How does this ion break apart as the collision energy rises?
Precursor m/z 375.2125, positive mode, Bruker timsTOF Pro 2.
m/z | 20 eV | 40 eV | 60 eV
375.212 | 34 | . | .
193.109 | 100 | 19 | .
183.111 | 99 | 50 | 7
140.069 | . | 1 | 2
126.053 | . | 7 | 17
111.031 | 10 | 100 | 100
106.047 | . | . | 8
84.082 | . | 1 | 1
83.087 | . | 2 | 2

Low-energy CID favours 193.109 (C9H13N4O+), whereas high-energy CID favours 111.031 (C3H3N4O+).
adduct	[M+H]+
fragments	193.109 C9H13N4O+, 183.111 C7H14F3N2+, 126.053 C4H7F3N+, 111.031 C3H3N4O+
formula	C16H25F3N6O
smiles	CC1CN(C(=O)Nc2ncn(C3CCCCC3)n2)CCN1CC(F)(F)F
